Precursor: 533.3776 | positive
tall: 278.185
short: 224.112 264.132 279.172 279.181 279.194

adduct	[2M+Na]+
neutral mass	255.1947
formula	C13H25N3O2
fragments	278.185 C13H25N3NaO2+
instrument	Bruker timsTOF Pro 2
collision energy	40 eV
ccs	223.3
